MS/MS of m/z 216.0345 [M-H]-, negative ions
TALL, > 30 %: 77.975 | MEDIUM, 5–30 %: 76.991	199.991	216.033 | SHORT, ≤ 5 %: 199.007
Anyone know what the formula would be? C7H9FN3O2P. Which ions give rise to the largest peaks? 199.007 C7H5FN2O2P-, 76.991 H2N2OP-. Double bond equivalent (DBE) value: 5. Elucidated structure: NP(N)(=O)NC(=O)c1ccc(F)cc1. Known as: Flurofamide. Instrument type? Orbitrap ID-X. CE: NCE 20%.
